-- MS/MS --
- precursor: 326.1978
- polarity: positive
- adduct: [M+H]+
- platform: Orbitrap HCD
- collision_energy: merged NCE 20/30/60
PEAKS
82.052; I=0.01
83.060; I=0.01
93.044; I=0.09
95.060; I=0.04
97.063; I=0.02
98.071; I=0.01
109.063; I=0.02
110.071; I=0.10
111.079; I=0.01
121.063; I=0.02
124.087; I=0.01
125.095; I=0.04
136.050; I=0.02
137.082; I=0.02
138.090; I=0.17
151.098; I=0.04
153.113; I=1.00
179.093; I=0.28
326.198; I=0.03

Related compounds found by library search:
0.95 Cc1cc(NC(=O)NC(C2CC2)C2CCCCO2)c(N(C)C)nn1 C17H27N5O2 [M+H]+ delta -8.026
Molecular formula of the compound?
C18H23N5O
Ion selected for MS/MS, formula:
C18H24N5O+
Annotate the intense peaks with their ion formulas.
179.093 C8H11N4O+, 153.113 C7H13N4+, 138.090 C6H10N4+
For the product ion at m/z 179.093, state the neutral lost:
C10H13N
2D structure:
Cc1cc(NC(=O)NC2Cc3ccccc3C2C)c(N(C)C)nn1
